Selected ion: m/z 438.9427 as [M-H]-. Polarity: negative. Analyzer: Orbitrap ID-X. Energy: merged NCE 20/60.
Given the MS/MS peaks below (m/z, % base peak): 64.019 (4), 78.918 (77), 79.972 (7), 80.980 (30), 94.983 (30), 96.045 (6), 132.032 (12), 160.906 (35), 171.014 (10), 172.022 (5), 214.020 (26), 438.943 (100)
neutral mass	439.9500
formula	C16H13BrN2O4S2
groups	amide, aniline nitrogen, sulfonamide, benzene ring, furan, thiophene, aryl bromide
smiles	O=C(NCc1ccco1)c1ccccc1NS(=O)(=O)c1ccc(Br)s1
name	2-[(5-bromo-2-thiophenyl)sulfonylamino]-N-(2-furanylmethyl)benzamide
